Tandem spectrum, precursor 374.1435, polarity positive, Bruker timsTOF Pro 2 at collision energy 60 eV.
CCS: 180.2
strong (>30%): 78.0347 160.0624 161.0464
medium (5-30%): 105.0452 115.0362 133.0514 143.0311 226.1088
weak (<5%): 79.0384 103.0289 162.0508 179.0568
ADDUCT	[M+H]+
NEUTRAL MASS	373.1350
FORMULA	C18H17F2N5O2
SMILES	C1CC(NC(=O)c2ccnc3c2nnn3C)C(Oc2cc(F)cc(F)c2)C1
